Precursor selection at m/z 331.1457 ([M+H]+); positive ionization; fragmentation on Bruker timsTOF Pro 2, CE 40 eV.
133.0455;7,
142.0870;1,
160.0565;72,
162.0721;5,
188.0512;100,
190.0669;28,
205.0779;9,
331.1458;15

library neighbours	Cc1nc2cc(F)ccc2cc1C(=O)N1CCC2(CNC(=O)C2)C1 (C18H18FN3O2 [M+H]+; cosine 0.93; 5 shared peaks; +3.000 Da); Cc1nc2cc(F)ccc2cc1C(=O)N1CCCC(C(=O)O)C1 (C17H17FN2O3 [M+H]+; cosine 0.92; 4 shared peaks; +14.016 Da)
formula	C18H19FN2O3
groups	carboxylic acid, amide, benzene ring, pyridine, aryl fluoride
smiles	Cc1nc2cc(F)ccc2cc1C(=O)NC1CCC(C(=O)O)CC1
